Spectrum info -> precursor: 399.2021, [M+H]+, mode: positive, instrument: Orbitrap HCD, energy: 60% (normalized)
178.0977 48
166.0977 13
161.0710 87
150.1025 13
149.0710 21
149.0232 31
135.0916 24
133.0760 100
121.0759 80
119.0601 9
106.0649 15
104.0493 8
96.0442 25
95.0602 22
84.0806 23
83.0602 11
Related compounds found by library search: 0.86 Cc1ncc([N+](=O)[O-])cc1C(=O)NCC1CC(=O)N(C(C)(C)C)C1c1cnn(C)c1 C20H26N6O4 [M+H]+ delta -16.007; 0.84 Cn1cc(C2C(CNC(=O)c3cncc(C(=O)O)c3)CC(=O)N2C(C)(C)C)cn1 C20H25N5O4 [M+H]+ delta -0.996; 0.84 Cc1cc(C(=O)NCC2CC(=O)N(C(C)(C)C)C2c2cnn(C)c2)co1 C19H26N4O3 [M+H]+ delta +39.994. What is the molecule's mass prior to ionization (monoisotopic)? 398.1954. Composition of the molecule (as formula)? C21H26N4O4. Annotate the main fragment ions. 161.0710 C9H9N2O+, 133.0760 C8H9N2+, 121.0759 C7H9N2+. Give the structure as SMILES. Cn1cc(C2C(CNC(=O)c3cccc(C(=O)O)c3)CC(=O)N2C(C)(C)C)cn1.
